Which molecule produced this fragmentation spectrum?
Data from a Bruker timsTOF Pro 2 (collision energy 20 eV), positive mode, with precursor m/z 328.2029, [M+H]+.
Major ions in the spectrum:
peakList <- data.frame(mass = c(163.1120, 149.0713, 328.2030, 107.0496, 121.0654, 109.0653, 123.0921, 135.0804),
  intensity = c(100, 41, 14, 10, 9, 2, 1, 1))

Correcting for [M+H]+, the parent compound comes out at 328.2029 - 1.0073 = 327.1956 Da.
Accurate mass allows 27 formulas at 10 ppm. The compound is C19H25N3O2 (+2.9 ppm, 9 rings plus double bonds).
The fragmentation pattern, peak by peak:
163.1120 C11H15O+, loss of C8H11N3O
149.0713 C8H9N2O+, loss of C11H17NO
121.0654 C8H9O+, loss of C11H17N3O
107.0496 C7H7O+, loss of C12H19N3O
ID: CC(C)COc1ccccc1CNC(=O)c1cnn2c1CCCC2  FORMULA: C19H25N3O2
Remember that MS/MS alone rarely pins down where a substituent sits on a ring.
